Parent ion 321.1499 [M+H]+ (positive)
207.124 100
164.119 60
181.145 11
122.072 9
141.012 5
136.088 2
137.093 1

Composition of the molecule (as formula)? C14H20N6OS. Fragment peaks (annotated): 207.124 C10H15N4O+; 181.145 C9H17N4+; 164.119 C9H14N3+; 141.012 C5H5N2OS+; 122.072 C6H8N3+. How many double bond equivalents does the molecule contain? 8. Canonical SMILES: Cc1csc(NC(=O)NCCCc2nnc3n2CCCC3)n1. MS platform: Bruker timsTOF Pro 2. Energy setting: 40 eV. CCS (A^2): 174.6.
